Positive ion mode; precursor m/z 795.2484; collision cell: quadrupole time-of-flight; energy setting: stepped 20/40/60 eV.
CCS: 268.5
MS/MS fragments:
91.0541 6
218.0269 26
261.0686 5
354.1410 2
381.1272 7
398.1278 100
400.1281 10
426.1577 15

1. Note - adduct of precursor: [2M+H]+
2. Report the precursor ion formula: C38H39N10O6S2+
3. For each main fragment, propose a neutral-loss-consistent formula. 218.0269 C11H8NO2S+, 91.0541 C7H7+
4. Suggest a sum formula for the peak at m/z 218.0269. C11H8NO2S+
5. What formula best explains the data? C19H19N5O3S
6. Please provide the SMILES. n1cc(N2CCN(C(=O)c3csc(-c4ccc(OC)cc4)n3)CC2=O)cn1C
